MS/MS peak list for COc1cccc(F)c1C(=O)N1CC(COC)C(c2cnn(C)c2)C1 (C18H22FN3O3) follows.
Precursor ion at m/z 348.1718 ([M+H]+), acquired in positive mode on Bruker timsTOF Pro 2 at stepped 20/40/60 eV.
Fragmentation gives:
strong (>30%): 153.035 348.172
medium (5-30%): 110.017 138.012
weak (<5%): 95.030 97.046
CCS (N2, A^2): 180.9
